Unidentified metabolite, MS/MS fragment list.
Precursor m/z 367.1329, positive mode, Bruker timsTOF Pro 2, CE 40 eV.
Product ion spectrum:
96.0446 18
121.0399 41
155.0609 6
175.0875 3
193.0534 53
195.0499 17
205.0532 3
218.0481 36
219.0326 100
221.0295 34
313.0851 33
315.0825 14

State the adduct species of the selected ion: [M+H]+
Q: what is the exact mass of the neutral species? 366.1247
What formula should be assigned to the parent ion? C20H20ClN4O+
Base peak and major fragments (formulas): 219.0326 C11H8ClN2O+, 193.0534 C10H10ClN2+, 121.0399 C6H5N2O+
What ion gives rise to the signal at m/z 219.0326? C11H8ClN2O+
The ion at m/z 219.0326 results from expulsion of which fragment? C9H12N2
Identify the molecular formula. C20H19ClN4O
How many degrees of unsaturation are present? 13
Substructures: amide; benzene ring; pyridine; pyrazole; aryl chloride
Translate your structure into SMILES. Cc1cn(-c2ccccc2Cl)nc1C(=O)N(CC1CC1)c1cccnc1
Can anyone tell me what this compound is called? 1-(2-chlorophenyl)-N-(cyclopropylmethyl)-4-methyl-N-(pyridin-3-yl)-1H-pyrazole-3-carboxamide
